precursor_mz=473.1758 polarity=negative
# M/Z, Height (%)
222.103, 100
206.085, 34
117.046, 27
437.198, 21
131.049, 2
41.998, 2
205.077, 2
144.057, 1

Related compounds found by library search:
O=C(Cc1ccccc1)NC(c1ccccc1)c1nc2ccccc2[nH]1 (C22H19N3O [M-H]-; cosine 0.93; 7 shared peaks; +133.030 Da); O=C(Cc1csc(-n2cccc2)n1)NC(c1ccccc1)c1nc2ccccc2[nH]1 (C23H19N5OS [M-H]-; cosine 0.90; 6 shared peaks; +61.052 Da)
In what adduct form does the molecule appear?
[M+Cl]-
Anyone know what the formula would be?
C27H26N4O2
Losses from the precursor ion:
ClH (hydrogen chloride) to 437.198
Q: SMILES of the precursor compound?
C(=O)(Cc1cn(CCOC)c2ccccc12)NC(c1ccccc1)c1nc2ccccc2[nH]1
Instrument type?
Orbitrap ID-X, MSn scans merged into one pseudo-MS2
CE:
merged NCE 15/20/40/60
